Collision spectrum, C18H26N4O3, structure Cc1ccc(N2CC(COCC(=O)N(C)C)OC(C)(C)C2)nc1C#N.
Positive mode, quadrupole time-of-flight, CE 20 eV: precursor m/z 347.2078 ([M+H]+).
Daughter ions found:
```
	mz:86.0611 ab:4 C4H8NO+
	mz:142.0872 ab:6 C7H12NO2+
	mz:172.0880 ab:7 C10H10N3+
	mz:200.1193 ab:3 C12H14N3+
	mz:244.1453 ab:37 C14H18N3O+
	mz:275.1513 ab:76 C14H19N4O2+
	mz:329.1981 ab:25 C18H25N4O2+
	mz:347.2083 ab:100 C18H27N4O3+
```
CCS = 178.9
